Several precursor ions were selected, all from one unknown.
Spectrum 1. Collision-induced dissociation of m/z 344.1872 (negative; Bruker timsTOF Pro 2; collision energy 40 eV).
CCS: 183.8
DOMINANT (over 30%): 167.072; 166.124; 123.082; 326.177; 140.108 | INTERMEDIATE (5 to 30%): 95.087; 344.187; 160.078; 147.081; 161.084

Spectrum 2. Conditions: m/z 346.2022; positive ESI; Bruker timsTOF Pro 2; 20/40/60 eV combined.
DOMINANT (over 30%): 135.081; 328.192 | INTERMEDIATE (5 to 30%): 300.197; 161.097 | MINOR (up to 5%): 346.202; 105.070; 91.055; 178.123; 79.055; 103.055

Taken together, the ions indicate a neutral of 345.1945 from 344.1872 as [M-H]-; 345.1949 from 346.2022 as [M+H]+.
Elemental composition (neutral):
C20H27NO4
Note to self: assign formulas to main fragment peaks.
from the [M-H]- precursor, 326.177 C20H24NO3-, 167.072 C9H11O3-, 166.124 C10H16NO-, 140.108 C8H14NO-, 123.082 C8H11O-
Translate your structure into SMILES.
COc1ccc2c(c1)N(C(=O)CC1(C(=O)O)CCCCC1)CCCC2
Structure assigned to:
1-[2-(8-methoxy-2,3,4,5-tetrahydro-1H-1-benzazepin-1-yl)-2-oxoethyl]cyclohexane-1-carboxylic acid
